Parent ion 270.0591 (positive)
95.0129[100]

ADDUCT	[M+H]+
CANDIDATE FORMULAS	C10H6F3N5O (-2.3 ppm), C15H11NO2S (+2.9 ppm), C8H8FN7OS (+8.6 ppm); 28 CHNOPSFCl formulas within 10 ppm
FORMULA	C15H11NO2S
PRECURSOR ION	C15H12NO2S+
FRAGMENTS	95.0129 C5H3O2+
SMILES	O=C(Nc1ccccc1-c1cccs1)c1ccoc1
NAME	N-[2-(thiophen-2-yl)phenyl]furan-3-carboxamide
INSTRUMENT	Bruker timsTOF Pro 2
COLLISION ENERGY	40 eV
CCS	154.3
